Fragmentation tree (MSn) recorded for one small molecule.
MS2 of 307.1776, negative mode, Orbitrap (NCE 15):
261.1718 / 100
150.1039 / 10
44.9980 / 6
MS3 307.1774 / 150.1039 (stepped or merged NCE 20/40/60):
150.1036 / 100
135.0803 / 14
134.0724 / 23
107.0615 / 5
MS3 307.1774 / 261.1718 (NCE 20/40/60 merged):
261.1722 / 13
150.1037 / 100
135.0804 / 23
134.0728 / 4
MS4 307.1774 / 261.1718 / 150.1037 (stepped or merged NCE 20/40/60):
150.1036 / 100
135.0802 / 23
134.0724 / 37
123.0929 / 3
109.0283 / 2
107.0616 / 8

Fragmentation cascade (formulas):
C15H23N4O3-, minus C7H11NO3 gives C8H12N3-
C15H23N4O3-, minus CH2O2 gives C14H21N4O-, minus C6H9NO gives C8H12N3-
ADDUCT	[M+HCOO]-
FORMULA	C14H22N4O
SMILES	CC1CC(NC(=O)Nc2cnc(C(C)(C)C)nc2)C1
